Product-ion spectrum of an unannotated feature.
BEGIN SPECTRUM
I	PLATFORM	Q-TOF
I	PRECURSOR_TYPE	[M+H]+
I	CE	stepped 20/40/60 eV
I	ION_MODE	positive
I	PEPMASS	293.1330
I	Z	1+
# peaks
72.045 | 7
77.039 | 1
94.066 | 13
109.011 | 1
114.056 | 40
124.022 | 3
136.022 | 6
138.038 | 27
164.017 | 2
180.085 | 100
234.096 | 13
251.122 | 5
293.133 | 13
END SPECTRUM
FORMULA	C15H20N2O2S
SMILES	CC(=O)NCCC(=O)N1CCC(C)Sc2ccccc21
